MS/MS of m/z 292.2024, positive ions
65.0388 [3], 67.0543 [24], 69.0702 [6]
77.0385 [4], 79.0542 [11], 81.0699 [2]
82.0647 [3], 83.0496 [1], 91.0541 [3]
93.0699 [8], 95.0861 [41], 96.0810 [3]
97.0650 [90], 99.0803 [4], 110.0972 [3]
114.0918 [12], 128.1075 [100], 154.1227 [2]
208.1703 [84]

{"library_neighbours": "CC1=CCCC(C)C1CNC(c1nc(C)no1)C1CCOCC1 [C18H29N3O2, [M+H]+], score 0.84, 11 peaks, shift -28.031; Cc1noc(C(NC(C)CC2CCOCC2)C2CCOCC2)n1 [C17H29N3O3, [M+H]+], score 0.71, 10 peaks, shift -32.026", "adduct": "[M+H]+", "candidate_formulas": "C16H25N3O2 (+1.5 ppm), C13H26FN3O3 (-2.4 ppm), C14H30NO3P (-4.1 ppm), C11H26ClN7 (+4.5 ppm); 8 CHNOPSFCl formulas within 10 ppm", "formula": "C16H25N3O2", "fragments": "208.1703 C13H22NO+, 128.1075 C7H14NO+, 97.0650 C6H9O+, 95.0861 C7H11+, 67.0543 C5H7+", "smiles": "Cc1noc(C(NCC2CC=CCC2)C2CCOCC2)n1", "instrument": "Bruker timsTOF Pro 2", "collision_energy": "40 eV", "ccs": "169.4"}
